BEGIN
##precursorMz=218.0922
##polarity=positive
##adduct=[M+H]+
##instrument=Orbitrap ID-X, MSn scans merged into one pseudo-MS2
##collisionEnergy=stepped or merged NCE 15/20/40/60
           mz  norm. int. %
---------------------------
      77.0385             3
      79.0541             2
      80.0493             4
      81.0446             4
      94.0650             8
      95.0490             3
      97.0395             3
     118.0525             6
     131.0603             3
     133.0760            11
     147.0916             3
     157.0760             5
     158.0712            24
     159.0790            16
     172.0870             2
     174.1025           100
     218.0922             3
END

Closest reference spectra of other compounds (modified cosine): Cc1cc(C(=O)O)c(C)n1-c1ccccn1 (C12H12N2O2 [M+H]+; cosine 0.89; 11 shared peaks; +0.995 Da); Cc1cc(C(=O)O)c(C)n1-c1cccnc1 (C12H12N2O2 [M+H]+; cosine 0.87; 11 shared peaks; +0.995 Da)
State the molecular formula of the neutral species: C11H11N3O2
Proposed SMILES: Cc1cc(C(=O)O)c(C)n1-c1ncccn1
What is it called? 2,5-dimethyl-1-(pyrimidin-2-yl)-1H-pyrrole-3-carboxylic acid
